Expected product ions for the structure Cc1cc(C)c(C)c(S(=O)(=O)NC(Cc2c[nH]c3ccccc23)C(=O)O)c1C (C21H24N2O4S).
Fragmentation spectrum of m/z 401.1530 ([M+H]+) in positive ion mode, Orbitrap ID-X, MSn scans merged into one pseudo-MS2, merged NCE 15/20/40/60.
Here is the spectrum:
91.054;119  105.070;87  115.054;250  117.057;405  118.065;279  130.065;359  132.081;501  133.101;252  142.065;152  146.060;331  157.076;139  158.084;77  159.092;1000  188.071;280  203.082;193  355.147;80
